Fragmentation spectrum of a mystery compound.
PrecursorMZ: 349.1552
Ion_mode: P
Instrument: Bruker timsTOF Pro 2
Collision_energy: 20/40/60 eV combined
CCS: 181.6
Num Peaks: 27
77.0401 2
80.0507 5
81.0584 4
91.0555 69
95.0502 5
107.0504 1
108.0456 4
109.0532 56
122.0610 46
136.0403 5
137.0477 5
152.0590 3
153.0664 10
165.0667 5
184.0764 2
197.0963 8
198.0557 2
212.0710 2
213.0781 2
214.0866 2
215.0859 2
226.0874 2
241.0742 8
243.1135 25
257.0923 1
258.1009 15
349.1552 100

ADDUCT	[M+H]+
NEUTRAL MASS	348.1474
PRECURSOR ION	C21H21N2O3+
FRAGMENTS	258.1009 C14H14N2O3+; 243.1135 C14H15N2O2+; 197.0963 C14H13O+; 165.0667 C8H9N2O2+; 153.0664 C7H9N2O2+; 122.0610 C7H8NO+; 109.0532 C6H7NO+; 91.0555 C7H7+
DIAGNOSTIC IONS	91.0555 = benzyl/tropylium
FORMULA	C21H20N2O3
RDBE	13
GROUPS	amide, benzene ring, pyridine
SMILES	Cn1ccc(C(=O)NCc2ccccc2OCc2ccccc2)cc1=O
